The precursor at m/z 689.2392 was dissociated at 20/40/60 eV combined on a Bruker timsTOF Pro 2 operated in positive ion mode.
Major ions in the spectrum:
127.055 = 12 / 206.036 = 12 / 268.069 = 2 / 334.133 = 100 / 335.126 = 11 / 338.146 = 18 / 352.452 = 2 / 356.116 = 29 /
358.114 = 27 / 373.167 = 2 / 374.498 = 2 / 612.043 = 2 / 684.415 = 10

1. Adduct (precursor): [2M+Na]+
2. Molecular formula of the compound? C17H20ClN3O2
3. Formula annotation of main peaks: 206.036 C11H9ClNO+
4. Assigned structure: Cc1nc(CC2CCCN(C(=O)c3cccc(Cl)c3C)C2)no1
